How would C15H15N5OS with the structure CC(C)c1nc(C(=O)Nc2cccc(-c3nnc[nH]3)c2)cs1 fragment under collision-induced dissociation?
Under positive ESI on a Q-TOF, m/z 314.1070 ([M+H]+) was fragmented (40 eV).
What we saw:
      m/z         I
-------------------
   83.991        78
  126.038       116
  154.033      1000
  172.043        26
  296.097        24
Ion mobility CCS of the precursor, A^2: 183.7
